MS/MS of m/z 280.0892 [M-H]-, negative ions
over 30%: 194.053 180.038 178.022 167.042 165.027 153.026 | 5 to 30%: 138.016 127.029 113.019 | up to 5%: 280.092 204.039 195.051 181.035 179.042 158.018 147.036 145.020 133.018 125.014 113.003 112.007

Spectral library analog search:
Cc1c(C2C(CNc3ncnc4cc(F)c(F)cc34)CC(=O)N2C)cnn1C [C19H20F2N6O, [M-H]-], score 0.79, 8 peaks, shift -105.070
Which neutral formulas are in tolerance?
C10H17ClF5N (-1.7 ppm), C13H13F2N3O2 (-3.9 ppm), C12H21Cl2NO2 (+5.5 ppm), C9H9F2N9 (+5.6 ppm); 24 CHNOPSFCl formulas within 10 ppm
What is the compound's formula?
C13H13F2N3O2
MS2 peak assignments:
194.053 C9H6F2N3-, 180.038 C8H4F2N3-, 167.042 C8H5F2N2-
What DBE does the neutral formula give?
8
Proposed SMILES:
OC1(CNc2ncnc3cc(F)c(F)cc23)CCOC1
Name:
3-{[(6,7-difluoroquinazolin-4-yl)amino]methyl}oxolan-3-ol
Which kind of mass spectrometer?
Bruker timsTOF Pro 2
Collision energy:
40 eV
Collision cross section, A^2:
168.7
